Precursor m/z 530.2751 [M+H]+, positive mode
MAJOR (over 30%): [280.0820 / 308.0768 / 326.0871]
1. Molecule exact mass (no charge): 529.2676
2. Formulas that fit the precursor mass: C29H39NO8 (+0.5 ppm), C24H44N5O2PS2 (+0.8 ppm), C30H43NO3S2 (-1.2 ppm), C26H39N7OS2 (+3.9 ppm); 107 CHNOPSFCl formulas within 5 ppm
3. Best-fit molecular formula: C29H39NO8
4. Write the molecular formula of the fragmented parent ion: C29H40NO8+
5. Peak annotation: 326.0871 C14H16NO8+; 308.0768 C14H14NO7+; 280.0820 C13H14NO6+
6. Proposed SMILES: COc1cc2c(c(O)c1OCC=C(C)CCC=C(C)CCC=C(C)C)CN(C(CCC(=O)O)C(=O)O)C2=O
7. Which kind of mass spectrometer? Orbitrap ID-X
8. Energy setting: NCE 20
